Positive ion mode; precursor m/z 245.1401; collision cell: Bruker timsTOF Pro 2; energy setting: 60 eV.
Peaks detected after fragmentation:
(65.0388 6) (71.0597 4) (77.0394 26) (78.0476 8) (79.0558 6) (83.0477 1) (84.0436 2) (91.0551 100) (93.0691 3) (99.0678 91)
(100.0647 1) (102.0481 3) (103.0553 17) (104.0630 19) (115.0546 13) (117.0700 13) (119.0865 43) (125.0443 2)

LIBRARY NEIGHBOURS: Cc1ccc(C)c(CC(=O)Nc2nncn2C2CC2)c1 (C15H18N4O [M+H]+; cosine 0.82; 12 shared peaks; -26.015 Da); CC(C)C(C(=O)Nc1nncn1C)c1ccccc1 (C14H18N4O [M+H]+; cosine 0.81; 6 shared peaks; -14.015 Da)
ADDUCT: [M+H]+
FORMULA: C13H16N4O
RDBE: 8
SMILES: Cc1ccc(C)c(CC(=O)Nc2nncn2C)c1
